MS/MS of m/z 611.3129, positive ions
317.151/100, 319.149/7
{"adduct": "[2M+Na]+", "formula": "C12H26N2O4S", "instrument": "Bruker timsTOF Pro 2", "collision_energy": "40 eV", "ccs": "237.2"}
